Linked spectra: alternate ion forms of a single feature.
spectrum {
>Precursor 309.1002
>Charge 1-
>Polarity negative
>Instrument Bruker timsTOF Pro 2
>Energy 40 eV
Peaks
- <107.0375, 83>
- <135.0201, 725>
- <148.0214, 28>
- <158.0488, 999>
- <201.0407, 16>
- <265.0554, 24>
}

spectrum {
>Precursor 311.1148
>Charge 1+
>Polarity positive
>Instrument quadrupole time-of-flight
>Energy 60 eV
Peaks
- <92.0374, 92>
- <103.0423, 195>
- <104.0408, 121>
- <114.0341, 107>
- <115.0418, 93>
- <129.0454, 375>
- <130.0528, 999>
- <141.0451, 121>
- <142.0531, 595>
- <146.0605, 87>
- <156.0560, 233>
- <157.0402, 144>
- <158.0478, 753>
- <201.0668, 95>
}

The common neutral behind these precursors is 310.1075 from 309.1002 as [M-H]-, 310.1075 from 311.1148 as [M+H]+.
Formula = C16H14N4O3
Fragments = from the [M+H]+ precursor, 158.0478 C9H6N2O+, 156.0560 C9H6N3+, 142.0531 C9H6N2+, 130.0528 C8H6N2+, 129.0454 C8H5N2+
Smiles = COc1ccc(-n2ccc(C(=O)Nc3cnccc3O)n2)cc1
